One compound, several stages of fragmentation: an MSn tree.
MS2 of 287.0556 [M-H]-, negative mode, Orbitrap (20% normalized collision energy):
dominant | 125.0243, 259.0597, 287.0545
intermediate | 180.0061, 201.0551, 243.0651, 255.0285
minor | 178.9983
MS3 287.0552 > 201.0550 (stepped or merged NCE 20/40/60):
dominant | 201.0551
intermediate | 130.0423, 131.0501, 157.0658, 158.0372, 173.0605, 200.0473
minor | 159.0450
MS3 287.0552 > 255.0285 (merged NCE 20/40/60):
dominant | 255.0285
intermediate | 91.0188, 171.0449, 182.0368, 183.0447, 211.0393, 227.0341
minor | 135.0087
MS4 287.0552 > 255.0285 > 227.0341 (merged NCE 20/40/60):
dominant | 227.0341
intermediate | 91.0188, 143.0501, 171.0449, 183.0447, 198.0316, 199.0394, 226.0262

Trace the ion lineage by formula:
C15H11O6- -(CH4O)-> C14H7O5- -(CO)-> C13H7O4-
{"formula": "C15H12O6", "class": "Auronols", "smiles": "O=C1c2c(O)cc(O)cc2OC1(O)Cc1ccc(O)cc1", "name": "Maesopsin"}
